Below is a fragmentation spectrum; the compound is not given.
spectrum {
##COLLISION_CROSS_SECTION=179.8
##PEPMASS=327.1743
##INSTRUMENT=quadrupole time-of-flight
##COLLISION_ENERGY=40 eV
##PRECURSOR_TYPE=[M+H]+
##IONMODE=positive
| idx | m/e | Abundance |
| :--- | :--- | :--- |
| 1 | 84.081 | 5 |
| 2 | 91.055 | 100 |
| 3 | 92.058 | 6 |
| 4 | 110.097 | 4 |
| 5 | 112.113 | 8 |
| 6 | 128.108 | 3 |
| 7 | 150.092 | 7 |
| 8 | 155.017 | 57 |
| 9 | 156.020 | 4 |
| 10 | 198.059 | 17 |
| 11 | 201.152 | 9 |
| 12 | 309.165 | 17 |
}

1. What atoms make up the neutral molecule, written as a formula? C16H26N2O3S
2. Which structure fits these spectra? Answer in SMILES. CC(O)C1CCCCN1Cc1cccc(S(=O)(=O)N(C)C)c1
